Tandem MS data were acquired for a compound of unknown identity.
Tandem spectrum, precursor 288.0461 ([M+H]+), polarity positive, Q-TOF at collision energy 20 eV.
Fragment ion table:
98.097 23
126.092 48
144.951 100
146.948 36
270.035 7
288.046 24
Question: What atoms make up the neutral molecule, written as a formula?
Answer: C12H14ClNO3S
Question: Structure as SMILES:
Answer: CC1CCC(C(=O)O)CN1C(=O)c1ccc(Cl)s1
